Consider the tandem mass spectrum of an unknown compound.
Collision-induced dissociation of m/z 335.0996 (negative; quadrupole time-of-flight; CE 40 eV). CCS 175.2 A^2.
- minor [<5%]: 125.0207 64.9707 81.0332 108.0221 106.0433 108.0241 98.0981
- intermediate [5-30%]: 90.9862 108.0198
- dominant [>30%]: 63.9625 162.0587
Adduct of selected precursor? [M-H]-
Monoisotopic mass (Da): 336.1068
Composition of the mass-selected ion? C12H17F2N4O3S-
Assign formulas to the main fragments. 162.0587 C6H12NO2S-; 90.9862 C2H3O2S-; 63.9625 O2S-
The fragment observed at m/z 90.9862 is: C2H3O2S-
How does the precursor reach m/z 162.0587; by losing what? C6H5F2N3O
Elemental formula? C12H18F2N4O3S
DBE: 5
Functional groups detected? sulfone; urea; pyrazole
Which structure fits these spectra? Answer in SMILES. CC1CN(C(=O)Nc2cnn(CC(F)F)c2)CCS(=O)(=O)C1
